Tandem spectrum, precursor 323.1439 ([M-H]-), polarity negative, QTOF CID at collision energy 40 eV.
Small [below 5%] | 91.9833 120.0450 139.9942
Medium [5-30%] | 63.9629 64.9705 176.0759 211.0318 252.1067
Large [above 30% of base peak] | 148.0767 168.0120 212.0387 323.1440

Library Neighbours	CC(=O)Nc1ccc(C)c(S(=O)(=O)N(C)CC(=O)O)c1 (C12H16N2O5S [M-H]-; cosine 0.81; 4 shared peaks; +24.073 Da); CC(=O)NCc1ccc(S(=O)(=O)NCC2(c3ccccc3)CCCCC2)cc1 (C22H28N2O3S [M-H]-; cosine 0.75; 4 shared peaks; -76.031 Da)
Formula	C16H24N2O3S
Smiles	CC(=O)NCc1ccc(S(=O)(=O)NCC2CCCCC2)cc1
